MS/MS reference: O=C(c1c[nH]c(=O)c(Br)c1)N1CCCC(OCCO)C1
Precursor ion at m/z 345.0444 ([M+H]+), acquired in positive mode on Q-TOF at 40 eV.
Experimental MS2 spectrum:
84.0815 (26, C5H10N+), 116.9331 (4), 171.9404 (13, C5H3BrNO+), 199.9350 (100, C6H3BrNO2+), 283.0093 (4, C11H12BrN2O2+)
Collision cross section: 169.5
